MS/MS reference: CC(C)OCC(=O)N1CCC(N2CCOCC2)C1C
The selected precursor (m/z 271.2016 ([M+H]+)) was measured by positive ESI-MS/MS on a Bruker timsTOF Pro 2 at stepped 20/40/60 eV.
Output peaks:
	67.0546, 2 (C5H7+)
	82.0656, 4 (C5H8N+)
	84.0807, 100 (C5H10N+)
	86.0600, 5 (C4H8NO+)
	88.0755, 3 (C4H10NO+)
	96.0806, 3 (C6H10N+)
	98.0970, 5 (C6H12N+)
	100.0764, 2 (C5H10NO+)
	126.0922, 3 (C7H12NO+)
	142.0867, 39 (C7H12NO2+)
	154.1232, 22 (C9H16NO+)
	156.1384, 10 (C9H18NO+)
	184.1336, 15 (C10H18NO2+)
	201.1222, 4 (C9H17N2O3+)
	229.1552, 90 (C11H21N2O3+)
	271.2020, 52 (C14H27N2O3+)
CCS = 166.9
